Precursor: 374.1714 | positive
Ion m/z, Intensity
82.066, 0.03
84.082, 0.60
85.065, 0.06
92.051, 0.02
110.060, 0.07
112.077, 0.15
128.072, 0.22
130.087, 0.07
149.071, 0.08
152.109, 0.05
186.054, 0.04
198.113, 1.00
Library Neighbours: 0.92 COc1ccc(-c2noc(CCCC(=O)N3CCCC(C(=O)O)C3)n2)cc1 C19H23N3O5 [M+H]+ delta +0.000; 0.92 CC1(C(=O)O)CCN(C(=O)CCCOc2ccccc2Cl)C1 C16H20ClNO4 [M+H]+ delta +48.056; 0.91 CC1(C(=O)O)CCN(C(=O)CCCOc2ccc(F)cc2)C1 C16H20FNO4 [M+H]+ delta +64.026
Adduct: [M+H]+
Neutral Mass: 373.1638
Formula: C19H23N3O5
Groups: carboxylic acid, amide, methoxy, benzene ring, pyrrolidine
Smiles: COc1ccc(-c2noc(CCCC(=O)N3CCC(C)(C(=O)O)C3)n2)cc1
Instrument: Bruker timsTOF Pro 2
Collision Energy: 60 eV
Ccs: 191.5
